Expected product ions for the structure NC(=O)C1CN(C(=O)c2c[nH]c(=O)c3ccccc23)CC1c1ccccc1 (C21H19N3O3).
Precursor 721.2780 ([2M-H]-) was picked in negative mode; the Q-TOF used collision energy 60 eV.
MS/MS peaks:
360.1362 50 C21H18N3O3-
317.1302 100 C20H17N2O2-
199.0516 49 C11H7N2O2-
187.0515 22 C10H7N2O2-
160.0773 8 C10H10NO-
144.0453 13 C9H6NO-
Ion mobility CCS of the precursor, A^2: 268.3
